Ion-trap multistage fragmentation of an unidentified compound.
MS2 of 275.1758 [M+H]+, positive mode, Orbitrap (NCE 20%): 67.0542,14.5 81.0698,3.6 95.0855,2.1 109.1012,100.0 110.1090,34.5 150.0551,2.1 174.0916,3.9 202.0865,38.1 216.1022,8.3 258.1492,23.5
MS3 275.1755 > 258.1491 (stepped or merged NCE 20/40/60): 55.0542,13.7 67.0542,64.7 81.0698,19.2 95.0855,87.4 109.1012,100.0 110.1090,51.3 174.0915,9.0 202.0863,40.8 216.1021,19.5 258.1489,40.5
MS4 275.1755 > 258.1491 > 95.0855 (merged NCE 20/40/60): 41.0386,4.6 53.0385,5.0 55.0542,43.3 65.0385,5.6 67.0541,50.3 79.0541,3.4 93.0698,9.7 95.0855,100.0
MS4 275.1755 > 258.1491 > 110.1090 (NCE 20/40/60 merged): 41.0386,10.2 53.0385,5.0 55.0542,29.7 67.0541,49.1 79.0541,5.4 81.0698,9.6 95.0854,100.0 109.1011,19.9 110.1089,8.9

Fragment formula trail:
C16H23N2O2+ -(H3N)-> C16H20NO2+ -(C9H9NO2)-> C7H11+
C16H23N2O2+ -(H3N)-> C16H20NO2+ -(C8H6NO2)-> C8H14+
FORMULA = C16H22N2O2
SMILES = COc1cc(OC2C(C)(C)C(N)C2(C)C)ccc1C#N
